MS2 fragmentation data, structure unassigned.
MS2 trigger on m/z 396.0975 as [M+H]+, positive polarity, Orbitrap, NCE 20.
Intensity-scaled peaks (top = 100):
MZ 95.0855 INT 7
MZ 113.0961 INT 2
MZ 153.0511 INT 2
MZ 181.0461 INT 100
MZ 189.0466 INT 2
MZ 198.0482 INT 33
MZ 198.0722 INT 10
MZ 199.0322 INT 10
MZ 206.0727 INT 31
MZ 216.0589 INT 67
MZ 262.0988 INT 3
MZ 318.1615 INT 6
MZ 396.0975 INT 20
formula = C20H17ClF3NO2
smiles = C(=O)(NC1CCOC1c1ccc(Cl)c(F)c1)C1CC1c1c(F)cccc1F
